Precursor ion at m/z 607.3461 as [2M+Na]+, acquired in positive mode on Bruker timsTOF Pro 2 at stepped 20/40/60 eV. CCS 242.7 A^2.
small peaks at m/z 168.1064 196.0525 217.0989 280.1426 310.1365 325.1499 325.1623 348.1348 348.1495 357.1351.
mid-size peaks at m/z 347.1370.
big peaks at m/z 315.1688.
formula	C16H24N2O3
precursor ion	C32H48N4NaO6+
smiles	COc1cc(CCC(=O)N2CC(C)(C)C3CCCC32)on1
